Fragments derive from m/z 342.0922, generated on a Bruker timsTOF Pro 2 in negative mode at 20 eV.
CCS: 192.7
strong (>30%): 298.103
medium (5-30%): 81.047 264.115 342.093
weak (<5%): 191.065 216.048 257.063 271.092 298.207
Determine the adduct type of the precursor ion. [M-H]-
Assigned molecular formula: C17H17N3O3S
What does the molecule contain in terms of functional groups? carboxylic acid; amide; pyridine; thiazole
Suggested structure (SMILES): C=CCN(C(=O)c1ccc(C(=O)O)cn1)c1nc2c(s1)CCCC2
